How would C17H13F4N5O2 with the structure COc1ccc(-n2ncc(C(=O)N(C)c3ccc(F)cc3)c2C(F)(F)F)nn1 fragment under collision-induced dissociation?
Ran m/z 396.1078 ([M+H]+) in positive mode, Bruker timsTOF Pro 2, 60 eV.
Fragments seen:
strong (>30%): 81.045 [C4H5N2+] 109.040 124.057 176.027 178.044 185.047 205.053 223.044
CCS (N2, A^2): 183.3
